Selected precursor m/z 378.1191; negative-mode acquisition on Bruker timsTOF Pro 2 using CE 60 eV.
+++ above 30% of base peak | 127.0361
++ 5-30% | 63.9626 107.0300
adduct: [M+HCOO]-
neutral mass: 333.1210
formula: C15H21F2NO3S
smiles: CC(C)(C)N(CCS(C)(=O)=O)C(=O)Cc1ccc(F)c(F)c1
